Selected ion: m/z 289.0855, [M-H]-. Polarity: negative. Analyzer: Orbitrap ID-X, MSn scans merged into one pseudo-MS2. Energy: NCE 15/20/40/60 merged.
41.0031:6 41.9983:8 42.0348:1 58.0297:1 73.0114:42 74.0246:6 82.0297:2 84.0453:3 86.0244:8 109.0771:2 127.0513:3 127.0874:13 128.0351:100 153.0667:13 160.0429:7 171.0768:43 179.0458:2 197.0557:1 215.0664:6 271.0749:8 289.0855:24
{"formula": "C11H18N2O5S", "fragments": "171.0768 C7H11N2O3-, 153.0667 C7H9N2O2-, 128.0351 C5H6NO3-, 127.0874 C6H11N2O-, 73.0114 C3H5S-", "class": "Organic acids and derivatives > Carboxylic acids and derivatives", "np_class": "Amino acids and Peptides; Small peptides", "smiles": "C=CCSCC(NC(=O)CCC(N)C(=O)O)C(=O)O", "name": "gamma-Glutamyl-S-allylcysteine", "main_family": "Amaryllidaceae"}
